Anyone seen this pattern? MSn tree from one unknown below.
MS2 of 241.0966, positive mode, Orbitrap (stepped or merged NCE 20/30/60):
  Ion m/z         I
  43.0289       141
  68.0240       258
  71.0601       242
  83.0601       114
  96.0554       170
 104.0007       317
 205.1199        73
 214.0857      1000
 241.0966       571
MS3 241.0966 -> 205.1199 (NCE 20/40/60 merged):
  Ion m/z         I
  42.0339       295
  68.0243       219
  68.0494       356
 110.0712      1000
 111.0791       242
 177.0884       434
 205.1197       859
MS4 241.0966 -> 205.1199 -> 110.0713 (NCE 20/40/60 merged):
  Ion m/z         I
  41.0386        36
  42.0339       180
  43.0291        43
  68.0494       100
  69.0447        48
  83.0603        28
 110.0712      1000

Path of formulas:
C9H14ClN6+ -(ClH)-> C9H13N6+
Adduct: [M+H]+
Formula: C9H13ClN6
Smiles: CCNc1nc(Cl)nc(NC(C)(C)C#N)n1
Name: Cyanazine
